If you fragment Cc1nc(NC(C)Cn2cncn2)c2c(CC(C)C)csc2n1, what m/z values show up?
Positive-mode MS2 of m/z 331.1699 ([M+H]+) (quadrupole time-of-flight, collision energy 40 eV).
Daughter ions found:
163.033   3; 178.062   2; 190.045   4; 204.059   59; 218.075   5; 219.083   16; 220.090   11; 221.105   4; 222.107   4; 234.106   2; 235.127   2; 262.138   100
